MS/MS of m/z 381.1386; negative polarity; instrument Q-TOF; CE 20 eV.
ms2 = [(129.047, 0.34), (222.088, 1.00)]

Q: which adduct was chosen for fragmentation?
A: [M+HCOO]-
Q: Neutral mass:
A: 336.1409
Q: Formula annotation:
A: C13H19F3N4O3
Q: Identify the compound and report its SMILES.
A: Cc1noc(C)c1C(C)NC(=O)NCC(=O)N(C)CC(F)(F)F
